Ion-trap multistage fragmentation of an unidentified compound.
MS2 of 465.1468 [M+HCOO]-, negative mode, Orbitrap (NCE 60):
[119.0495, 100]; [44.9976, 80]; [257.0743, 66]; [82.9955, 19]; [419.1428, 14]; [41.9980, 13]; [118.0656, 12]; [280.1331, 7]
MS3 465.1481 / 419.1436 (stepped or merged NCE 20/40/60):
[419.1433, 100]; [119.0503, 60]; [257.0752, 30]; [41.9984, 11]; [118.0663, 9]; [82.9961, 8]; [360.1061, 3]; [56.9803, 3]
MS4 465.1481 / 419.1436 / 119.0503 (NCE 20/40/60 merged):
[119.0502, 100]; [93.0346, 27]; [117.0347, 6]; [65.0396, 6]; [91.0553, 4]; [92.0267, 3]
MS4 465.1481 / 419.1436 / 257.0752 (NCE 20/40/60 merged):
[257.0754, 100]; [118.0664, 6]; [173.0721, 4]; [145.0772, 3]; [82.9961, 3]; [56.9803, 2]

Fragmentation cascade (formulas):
C25H25N2O5S-, minus CH2O2 gives C24H23N2O3S-, minus C16H16N2O2S gives C8H7O-
C25H25N2O5S-, minus CH2O2 gives C24H23N2O3S-, minus C10H10O2 gives C14H13N2OS-
FORMULA: C24H24N2O3S
SMILES: COc1ccc(CCC(=O)Nc2ccc3c(c2)CN(C(=O)c2cccs2)CC3)cc1
